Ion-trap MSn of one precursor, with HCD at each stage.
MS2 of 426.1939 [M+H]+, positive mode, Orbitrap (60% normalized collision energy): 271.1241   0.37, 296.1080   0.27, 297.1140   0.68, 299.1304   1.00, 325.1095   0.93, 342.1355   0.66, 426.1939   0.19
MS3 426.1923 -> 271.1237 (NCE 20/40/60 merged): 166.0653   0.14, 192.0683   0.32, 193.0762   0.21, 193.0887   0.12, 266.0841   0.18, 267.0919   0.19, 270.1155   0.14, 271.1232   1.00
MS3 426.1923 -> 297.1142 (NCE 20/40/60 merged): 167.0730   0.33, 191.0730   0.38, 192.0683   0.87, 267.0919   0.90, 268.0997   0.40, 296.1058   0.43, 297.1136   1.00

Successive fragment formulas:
C25H24N5O2+ -(C6H11NO2)-> C19H13N4+
Formula	C25H23N5O2
Class	Organoheterocyclic compounds > Pyridines and derivatives > Phenylpyridines
Smiles	C1COCCC1NC(=O)c1ccc(-c2cc(-c3cn[nH]c3-c3ccccn3)ccn2)cc1
